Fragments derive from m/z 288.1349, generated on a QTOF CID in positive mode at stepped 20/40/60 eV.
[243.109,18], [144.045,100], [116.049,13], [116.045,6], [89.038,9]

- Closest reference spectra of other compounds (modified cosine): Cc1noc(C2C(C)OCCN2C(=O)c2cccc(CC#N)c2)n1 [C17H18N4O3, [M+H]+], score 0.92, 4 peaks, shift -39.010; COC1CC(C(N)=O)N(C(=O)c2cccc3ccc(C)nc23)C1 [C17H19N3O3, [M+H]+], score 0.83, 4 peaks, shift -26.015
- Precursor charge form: [M+H]+
- Formula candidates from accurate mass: C15H17N3O3 (+2.2 ppm), C13H22NO4P (-3.6 ppm), C11H21F3NO2P (+5.0 ppm), C8H14FN9O2 (+7.6 ppm); 28 CHNOPSFCl formulas within 10 ppm
- What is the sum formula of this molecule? C15H17N3O3
- Determine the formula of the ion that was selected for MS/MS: C15H18N3O3+
- Tentative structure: COC1CC(C(N)=O)N(C(=O)c2cccc3cc[nH]c23)C1
